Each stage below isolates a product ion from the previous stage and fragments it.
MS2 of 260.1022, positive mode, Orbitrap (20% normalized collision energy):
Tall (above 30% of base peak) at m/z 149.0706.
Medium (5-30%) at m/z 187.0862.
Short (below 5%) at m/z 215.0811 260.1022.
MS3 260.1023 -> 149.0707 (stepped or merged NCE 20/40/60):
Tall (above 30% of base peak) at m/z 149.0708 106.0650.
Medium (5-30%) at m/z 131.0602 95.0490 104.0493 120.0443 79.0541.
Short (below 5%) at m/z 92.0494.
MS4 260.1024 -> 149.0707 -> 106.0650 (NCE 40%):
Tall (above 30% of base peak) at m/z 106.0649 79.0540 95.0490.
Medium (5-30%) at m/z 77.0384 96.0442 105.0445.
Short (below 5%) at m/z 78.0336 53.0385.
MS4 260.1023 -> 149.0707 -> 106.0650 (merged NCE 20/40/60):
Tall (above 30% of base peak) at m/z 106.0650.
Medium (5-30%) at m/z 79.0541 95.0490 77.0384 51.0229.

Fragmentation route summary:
C13H14N3O3+ -(C5H5NO2)-> C8H9N2O+ -(CHNO)-> C7H8N+
C13H14N3O3+ -(C5H5NO2)-> C8H9N2O+ -(CHNO)-> C7H8N+
What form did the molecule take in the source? [M+H]+. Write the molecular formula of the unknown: C13H13N3O3. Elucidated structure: Nc1cccc2c1CN(C1CCC(=O)NC1=O)C2=O. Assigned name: Lenalidomide.
